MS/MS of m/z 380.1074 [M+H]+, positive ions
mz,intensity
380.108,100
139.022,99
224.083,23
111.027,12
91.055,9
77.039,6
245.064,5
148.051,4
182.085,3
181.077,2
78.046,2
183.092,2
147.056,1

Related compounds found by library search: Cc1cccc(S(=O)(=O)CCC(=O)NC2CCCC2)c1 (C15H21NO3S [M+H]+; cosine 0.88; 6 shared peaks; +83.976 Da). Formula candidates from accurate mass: C20H17N3O3S (+2.8 ppm), C16H17N3O8 (-3.8 ppm), C14H19ClF5NO3 (+7.3 ppm), C11H16F2N7O4P (+8.4 ppm), C14H22ClN3O5S (+8.6 ppm); 136 CHNOPSFCl formulas within 10 ppm. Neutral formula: C20H17N3O3S. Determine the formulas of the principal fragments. 224.083 C13H10N3O+, 139.022 C7H7OS+, 111.027 C6H7S+, 91.055 C7H7+, 77.039 C6H5+. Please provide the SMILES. c1cc(S(=O)(=O)c2ccc(Cn3nc4ccccn4c3=O)cc2)ccc1C. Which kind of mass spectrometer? Bruker timsTOF Pro 2. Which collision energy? stepped 20/40/60 eV. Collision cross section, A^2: 198.6.
